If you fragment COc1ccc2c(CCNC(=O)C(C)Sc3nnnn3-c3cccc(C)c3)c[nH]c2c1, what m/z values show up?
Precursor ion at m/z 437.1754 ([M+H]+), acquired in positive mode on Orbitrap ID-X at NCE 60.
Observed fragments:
intense, 30-100%: 192.048, 174.091, 160.076. moderate, 5-30%: 158.060, 159.067, 148.076, 173.084, 147.068, 146.060, 133.076, 188.107, 143.073, 186.091, 191.064, 173.070. faint, 0-5%: 214.086.
